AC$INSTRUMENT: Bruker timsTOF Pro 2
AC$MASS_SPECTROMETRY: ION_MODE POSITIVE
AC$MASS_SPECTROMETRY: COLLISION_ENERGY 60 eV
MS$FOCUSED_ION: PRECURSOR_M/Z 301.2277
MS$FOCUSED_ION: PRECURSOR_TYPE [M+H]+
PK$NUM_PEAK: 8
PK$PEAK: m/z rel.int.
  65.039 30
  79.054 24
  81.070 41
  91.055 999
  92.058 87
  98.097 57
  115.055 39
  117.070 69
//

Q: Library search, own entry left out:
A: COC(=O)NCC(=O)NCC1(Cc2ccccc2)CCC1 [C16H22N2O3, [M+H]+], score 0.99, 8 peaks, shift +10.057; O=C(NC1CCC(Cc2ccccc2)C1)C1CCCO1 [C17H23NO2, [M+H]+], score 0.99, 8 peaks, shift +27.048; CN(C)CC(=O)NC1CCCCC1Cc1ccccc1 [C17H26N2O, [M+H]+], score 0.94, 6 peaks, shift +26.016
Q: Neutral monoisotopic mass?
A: 300.2202
Q: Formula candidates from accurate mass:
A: C19H28N2O (+0.9 ppm), C9H26F2N8O (+2.2 ppm), C16H29FN2O2 (-2.9 ppm), C17H33O2P (-4.6 ppm); 7 CHNOPSFCl formulas within 10 ppm
Q: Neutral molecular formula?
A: C19H28N2O
Q: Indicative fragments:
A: 91.055 = benzyl/tropylium
Q: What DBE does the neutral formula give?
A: 7
Q: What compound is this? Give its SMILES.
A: c1cccc(C2CCC(C(=O)N3CCC(N)CC3C)CC2)c1
